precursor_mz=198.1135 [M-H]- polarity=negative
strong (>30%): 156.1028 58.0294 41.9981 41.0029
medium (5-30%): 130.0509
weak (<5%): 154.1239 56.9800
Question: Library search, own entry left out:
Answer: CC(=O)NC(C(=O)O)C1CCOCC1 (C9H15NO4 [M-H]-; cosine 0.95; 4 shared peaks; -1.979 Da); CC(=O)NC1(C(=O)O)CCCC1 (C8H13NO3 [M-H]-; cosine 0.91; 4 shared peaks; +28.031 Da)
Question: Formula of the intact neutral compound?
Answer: C10H17NO3
Question: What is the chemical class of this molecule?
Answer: Organic acids and derivatives > Carboxylic acids and derivatives
Question: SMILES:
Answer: CC(=O)NC1(C(=O)O)CCC(C)CC1
Question: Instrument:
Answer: Orbitrap ID-X
Question: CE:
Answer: NCE 60
